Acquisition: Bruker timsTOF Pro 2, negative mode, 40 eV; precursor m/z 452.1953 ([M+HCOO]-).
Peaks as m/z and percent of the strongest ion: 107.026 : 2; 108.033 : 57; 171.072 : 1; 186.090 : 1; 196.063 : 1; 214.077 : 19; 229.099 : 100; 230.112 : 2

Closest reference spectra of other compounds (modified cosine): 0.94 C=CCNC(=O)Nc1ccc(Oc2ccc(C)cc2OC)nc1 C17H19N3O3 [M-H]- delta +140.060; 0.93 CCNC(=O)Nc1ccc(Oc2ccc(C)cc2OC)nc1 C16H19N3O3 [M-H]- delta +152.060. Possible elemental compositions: C11H28ClF2N9O3 (-0.2 ppm), C22H25N5O3 (+3.3 ppm), C16H33ClF3N3OS (-3.4 ppm), C17H34N3O4PS (-9.0 ppm); 85 CHNOPSFCl formulas within 10 ppm. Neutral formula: C22H25N5O3. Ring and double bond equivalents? 13. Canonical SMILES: COc1cc(C)ccc1Oc1ccc(NC(=O)NCc2cccnc2N(C)C)cn1.
